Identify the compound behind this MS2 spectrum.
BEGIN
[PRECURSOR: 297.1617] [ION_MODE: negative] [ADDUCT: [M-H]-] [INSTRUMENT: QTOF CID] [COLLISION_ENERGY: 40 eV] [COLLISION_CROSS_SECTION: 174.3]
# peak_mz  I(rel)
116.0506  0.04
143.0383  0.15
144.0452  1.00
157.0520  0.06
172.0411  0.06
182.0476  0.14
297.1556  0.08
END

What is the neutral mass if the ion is [M-H]-? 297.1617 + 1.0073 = 298.1690 Da.
Formula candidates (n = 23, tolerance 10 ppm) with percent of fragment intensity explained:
C11H22N8S +0.5 ppm, 86%
C18H22N2O2 +2.8 ppm, 100%
C11H19FN8O +8.0 ppm, 92%
The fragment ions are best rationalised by C18H22N2O2 (delta +2.8 ppm, RDBE 9).
Fragment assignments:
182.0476 C11H6N2O-, loss of C7H15O
172.0411 C10H6NO2-, loss of C8H15N
144.0452 C9H6NO-, loss of C9H15NO
143.0383 C9H5NO-, loss of C9H16NO
116.0506 C8H6N-, loss of C10H15NO2
What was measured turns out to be c1cccc2[nH]c(=O)c(C(=O)N(C)C3CCCCCC3)cc12, i.e. C18H22N2O2.
